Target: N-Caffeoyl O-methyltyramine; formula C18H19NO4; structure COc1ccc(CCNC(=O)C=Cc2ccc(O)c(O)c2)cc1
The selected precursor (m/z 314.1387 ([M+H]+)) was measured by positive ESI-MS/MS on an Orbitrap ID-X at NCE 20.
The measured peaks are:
163.039	999	C9H7O3+
135.080	220	C9H11O+
314.139	110	C18H20NO4+
152.107	100	C9H14NO+
